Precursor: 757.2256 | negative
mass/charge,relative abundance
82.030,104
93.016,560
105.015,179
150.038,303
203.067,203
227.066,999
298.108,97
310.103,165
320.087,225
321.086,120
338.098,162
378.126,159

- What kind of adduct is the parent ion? [2M-H]-
- Monoisotopic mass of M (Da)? 379.1166
- Molecular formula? C18H19F2N3O2S
- Detected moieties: amide, alcohol, benzene ring, thiophene, pyrazole
- Structure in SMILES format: Cc1nn(Cc2ccccc2)c2sc(C(=O)NCCC(O)C(F)F)cc12
- Instrument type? Bruker timsTOF Pro 2
- CE: 60 eV
- Collision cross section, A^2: 255.2
